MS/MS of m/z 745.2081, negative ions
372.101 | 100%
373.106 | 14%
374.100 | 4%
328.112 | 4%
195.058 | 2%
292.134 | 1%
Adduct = [2M-H]-
Neutral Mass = 373.1081
Formula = C20H20ClNO4
Precursor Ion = C40H39Cl2N2O8-
Smiles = O=C(O)c1ccc(CNC(=O)C2(c3ccccc3Cl)CCOCC2)cc1
Instrument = Bruker timsTOF Pro 2
Collision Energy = stepped 20/40/60 eV
Ccs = 265.1
